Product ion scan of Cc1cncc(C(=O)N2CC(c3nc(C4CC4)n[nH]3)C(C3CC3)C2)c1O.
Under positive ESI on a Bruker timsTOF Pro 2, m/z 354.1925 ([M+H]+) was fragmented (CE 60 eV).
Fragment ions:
Large, > 30 %	136.0399 [C7H6NO2+], 190.1350 [C11H16N3+], 148.0875 [C8H10N3+], 136.0874 [C7H10N3+]
Medium, 5–30 %	160.0877 [C9H10N3+], 108.0445 [C6H6NO+], 110.0718 [C5H8N3+], 92.0499 [C6H6N+], 162.1033 [C9H12N3+], 122.0716 [C6H8N3+], 80.0506 [C5H6N+], 123.0794 [C8H11O+], 110.0967 [C7H12N+], 174.1030 [C10H12N3+], 176.1188 [C10H14N3+], 161.0951
Collision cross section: 186.8
